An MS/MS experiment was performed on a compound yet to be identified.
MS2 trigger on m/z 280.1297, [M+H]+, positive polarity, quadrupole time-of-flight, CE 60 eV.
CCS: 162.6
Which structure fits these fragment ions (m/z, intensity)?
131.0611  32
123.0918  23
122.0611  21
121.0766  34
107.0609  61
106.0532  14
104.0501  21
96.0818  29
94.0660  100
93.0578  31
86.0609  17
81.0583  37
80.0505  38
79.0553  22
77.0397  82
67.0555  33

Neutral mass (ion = [M+H]+): 280.1297 - 1.0073 = 279.1224 Da.
Note: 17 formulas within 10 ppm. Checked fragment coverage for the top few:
C13H17N3O4 +1.9 ppm, 100%
C14H13N7 -2.9 ppm, 94%
C14H18FN3S +6.7 ppm, 94%
C11H14FN7O -7.0 ppm, 100%
C13H18ClN5 -9.5 ppm, 97%
Tie-break: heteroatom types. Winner C13H17N3O4 (+1.9 ppm, RDBE 7); runner-up C11H14FN7O needs more element kinds.
Explained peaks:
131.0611 C8H7N2+, loss of C5H11NO4
123.0918 C7H11N2+, loss of C6H7NO4
121.0766 C7H9N2+, loss of C6H9NO4
107.0609 C6H7N2+, loss of C7H11NO4
104.0501 C7H6N+, loss of C6H12N2O4
Annotated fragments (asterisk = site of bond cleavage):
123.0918 *c1cncnc1C(C)C
121.0766 *c1cncnc1C(C)C
Solution: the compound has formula C13H17N3O4 and SMILES CC(C)c1ncncc1C(=O)N1CCOC(C(=O)O)C1.
